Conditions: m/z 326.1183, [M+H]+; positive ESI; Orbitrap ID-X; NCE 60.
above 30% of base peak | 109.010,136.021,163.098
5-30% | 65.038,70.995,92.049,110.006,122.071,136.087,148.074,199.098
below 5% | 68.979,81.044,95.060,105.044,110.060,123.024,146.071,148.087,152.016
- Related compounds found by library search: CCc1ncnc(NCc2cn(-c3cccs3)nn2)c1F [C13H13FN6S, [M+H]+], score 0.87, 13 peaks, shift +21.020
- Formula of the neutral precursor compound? C15H15N7S
- Which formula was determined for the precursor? C15H16N7S+
- Connectivity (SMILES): c1(C)cc(NCc2cn(-c3cccs3)nn2)n2nc(C)cc2n1
